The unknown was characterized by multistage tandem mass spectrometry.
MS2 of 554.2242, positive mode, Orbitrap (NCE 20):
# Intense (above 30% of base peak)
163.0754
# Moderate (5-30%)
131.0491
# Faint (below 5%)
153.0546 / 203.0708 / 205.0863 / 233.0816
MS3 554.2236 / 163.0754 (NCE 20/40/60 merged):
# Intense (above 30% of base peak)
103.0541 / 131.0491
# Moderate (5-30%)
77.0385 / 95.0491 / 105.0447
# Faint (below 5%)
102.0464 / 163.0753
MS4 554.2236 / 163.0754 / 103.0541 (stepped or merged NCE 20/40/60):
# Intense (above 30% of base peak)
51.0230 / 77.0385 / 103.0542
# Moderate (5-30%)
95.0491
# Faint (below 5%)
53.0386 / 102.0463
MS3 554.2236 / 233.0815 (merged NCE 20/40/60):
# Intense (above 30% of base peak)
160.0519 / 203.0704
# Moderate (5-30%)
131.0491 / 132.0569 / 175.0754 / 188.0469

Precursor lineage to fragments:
C26H36NO12+, minus C16H25NO10 gives C10H11O2+, minus C2H4O2 gives C8H7+
C26H36NO12+, minus C13H23NO8 gives C13H13O4+
{"adduct": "[M+NH4]+", "formula": "C26H32O12", "np_class": "Shikimates and Phenylpropanoids; Lignans; Furofuranoid lignans", "smiles": "COc1cc(C2OCC3C(c4ccc(OC5OC(CO)C(O)C(O)C5O)c(OC)c4)OCC23O)ccc1O", "name": "8-Hydroxypinoresinol 4'-glucoside", "reported_from": "Valeriana prionophylla, Eucommia ulmoides"}
